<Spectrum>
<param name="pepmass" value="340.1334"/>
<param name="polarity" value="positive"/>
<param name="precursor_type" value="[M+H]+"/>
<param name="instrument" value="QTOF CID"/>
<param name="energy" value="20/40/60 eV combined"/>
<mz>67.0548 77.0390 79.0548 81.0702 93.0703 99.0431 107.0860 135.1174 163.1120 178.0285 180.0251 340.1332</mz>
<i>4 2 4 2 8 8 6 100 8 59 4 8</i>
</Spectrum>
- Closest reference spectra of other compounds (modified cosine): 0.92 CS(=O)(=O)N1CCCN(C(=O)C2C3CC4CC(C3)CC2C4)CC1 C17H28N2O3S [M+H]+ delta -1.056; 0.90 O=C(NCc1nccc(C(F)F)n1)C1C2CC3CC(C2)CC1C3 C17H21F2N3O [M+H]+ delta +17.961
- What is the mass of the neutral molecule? 339.1253
- Molecular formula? C15H21N3O4S
- Moieties: amide, sulfone
- Structure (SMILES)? CS(=O)(=O)Cc1noc(NC(=O)C2C3CC4CC(C3)CC2C4)n1
